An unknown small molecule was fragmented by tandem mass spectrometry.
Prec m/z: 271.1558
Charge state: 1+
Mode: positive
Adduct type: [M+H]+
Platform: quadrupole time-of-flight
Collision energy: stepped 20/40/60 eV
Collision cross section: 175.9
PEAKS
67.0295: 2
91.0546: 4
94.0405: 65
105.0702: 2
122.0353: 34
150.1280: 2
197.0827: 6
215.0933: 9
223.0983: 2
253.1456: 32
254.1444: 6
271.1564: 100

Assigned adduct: [M+H]+. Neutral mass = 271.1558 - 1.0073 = 270.1485 Da.
Neutral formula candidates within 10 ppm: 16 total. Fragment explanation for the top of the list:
C15H18N4O +1.7 ppm, 95%
C12H19FN4O2 -2.5 ppm, 67%
C8H15FN10 +7.4 ppm, 51%
In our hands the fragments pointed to C15H18N4O: +1.7 ppm, RDBE 9.
The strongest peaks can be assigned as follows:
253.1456 C15H17N4+, loss of water (H2O)
215.0933 C11H11N4O+, loss of C4H8
197.0827 C11H9N4+, loss of C4H10O
122.0353 C5H4N3O+, loss of C10H15N
94.0405 C4H4N3+, loss of C11H15NO
Identity: 3-amino-N-[4-(butan-2-yl)phenyl]pyrazine-2-carboxamide, C15H18N4O, structure CCC(C)c1ccc(NC(=O)c2nccnc2N)cc1.
Why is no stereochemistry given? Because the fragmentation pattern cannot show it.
